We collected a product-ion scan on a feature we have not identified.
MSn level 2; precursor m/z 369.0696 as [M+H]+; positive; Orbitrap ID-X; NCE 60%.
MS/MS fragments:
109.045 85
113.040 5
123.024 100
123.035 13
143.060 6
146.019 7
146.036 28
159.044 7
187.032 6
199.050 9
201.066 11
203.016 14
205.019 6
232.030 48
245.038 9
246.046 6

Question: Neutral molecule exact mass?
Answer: 368.0631
Question: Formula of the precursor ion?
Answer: C19H14FN2O3S+
Question: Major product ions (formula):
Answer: 232.030 C11H8N2O2S+; 123.024 C7H4FO+; 109.045 C7H6F+
Question: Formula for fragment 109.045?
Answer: C7H6F+
Question: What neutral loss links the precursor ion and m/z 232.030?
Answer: C8H6FO
Question: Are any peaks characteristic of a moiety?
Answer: 109.045 = fluorobenzyl
Question: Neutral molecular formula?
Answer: C19H13FN2O3S
Question: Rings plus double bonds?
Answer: 14
Question: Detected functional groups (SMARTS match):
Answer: ketone, thioether, benzene ring, aryl fluoride
Question: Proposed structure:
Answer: O=C(CSc1ccc(-c2ccc3c(c2)OCO3)nn1)c1ccc(F)cc1
